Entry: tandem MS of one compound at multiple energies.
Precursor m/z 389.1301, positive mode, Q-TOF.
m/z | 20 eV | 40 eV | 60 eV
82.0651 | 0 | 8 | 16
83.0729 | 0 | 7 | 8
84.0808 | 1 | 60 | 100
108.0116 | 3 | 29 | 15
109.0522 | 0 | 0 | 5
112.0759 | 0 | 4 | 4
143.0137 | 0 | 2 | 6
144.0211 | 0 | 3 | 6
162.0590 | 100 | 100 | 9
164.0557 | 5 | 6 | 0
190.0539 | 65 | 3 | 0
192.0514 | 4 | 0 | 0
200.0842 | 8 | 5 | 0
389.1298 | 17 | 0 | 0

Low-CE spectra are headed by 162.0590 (C6H12NO2S+); high-CE spectra are headed by 84.0808 (C5H10N+).
In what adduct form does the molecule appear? [M+H]+. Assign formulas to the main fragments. 190.0539 C7H12NO3S+, 162.0590 C6H12NO2S+, 108.0116 C2H6NO2S+, 84.0808 C5H10N+, 82.0651 C5H8N+. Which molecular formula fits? C17H25ClN2O4S. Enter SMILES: c1cc(NC(=O)C2CCN(S(C)(=O)=O)CC2)cc(Cl)c1OCC(C)C. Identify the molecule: N-[3-chloro-4-(2-methylpropoxy)phenyl]-1-methanesulfonylpiperidine-4-carboxamide.
